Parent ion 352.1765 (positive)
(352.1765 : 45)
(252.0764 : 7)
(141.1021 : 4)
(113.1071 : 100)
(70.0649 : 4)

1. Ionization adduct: [M+H]+
2. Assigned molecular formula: C19H21N5O2
3. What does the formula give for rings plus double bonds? 12
4. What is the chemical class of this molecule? 1,4-benzodiazepines
5. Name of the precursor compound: pirenzepine
6. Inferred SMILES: CN1CCN(CC(=O)N2c3ccccc3C(=O)Nc3cccnc32)CC1
7. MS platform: Orbitrap ID-X
8. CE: NCE 20
